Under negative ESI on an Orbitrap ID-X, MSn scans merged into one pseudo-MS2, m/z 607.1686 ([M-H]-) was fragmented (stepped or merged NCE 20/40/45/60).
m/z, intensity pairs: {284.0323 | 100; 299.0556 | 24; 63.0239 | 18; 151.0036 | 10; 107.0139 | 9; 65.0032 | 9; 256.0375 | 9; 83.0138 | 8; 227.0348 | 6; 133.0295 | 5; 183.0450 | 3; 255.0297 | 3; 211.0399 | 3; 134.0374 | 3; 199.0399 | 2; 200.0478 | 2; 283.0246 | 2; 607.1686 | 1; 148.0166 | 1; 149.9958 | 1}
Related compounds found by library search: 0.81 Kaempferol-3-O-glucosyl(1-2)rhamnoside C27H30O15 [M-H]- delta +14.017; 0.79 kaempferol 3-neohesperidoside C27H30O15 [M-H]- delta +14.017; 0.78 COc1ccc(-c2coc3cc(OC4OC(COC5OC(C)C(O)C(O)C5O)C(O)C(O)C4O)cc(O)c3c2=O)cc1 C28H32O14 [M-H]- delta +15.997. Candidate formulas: C26H32Cl2FN8O2P (+1.9 ppm), C28H32O15 (+2.9 ppm), C39H26F2N2OS (+4.1 ppm), C24H34F2N4O8S2 (-4.5 ppm); 467 CHNOPSFCl formulas within 5 ppm. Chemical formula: C28H32O15. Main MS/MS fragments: 299.0556 C16H11O6-; 284.0323 C15H8O6-; 63.0239 C5H3-. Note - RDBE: 13. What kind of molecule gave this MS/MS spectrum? Flavonoids. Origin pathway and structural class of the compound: Shikimates and Phenylpropanoids > Flavonoids. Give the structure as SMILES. COc1ccc(-c2cc(=O)c3c(O)cc(OC4OC(CO)C(O)C(O)C4OC4OC(C)C(O)C(O)C4O)cc3o2)cc1O. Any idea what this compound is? Neodiosmin. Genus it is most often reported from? Citrus.
